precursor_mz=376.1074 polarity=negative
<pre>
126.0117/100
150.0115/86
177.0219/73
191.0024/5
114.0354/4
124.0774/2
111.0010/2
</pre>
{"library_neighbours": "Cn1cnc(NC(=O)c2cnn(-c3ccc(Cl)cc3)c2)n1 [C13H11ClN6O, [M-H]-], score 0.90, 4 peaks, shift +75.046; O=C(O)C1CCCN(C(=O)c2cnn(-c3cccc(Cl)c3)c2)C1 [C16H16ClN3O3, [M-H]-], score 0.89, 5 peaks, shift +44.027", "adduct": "[M-H]-", "candidate_formulas": "C9H13F6N9O (-0.1 ppm), C18H20ClN3O4 (+1.2 ppm), C14H26Cl2FNO5 (-6.7 ppm); 119 CHNOPSFCl formulas within 10 ppm", "formula": "C18H20ClN3O4", "fragments": "177.0219 C9H6ClN2-", "smiles": "O=C(O)CCN(C(=O)c1cnn(-c2ccc(Cl)cc2)c1)C1CCOCC1", "name": "3-{1-[1-(4-chlorophenyl)-1H-pyrazol-4-yl]-N-(oxan-4-yl)formamido}propanoic acid", "instrument": "Bruker timsTOF Pro 2", "collision_energy": "60 eV", "ccs": "192.7"}
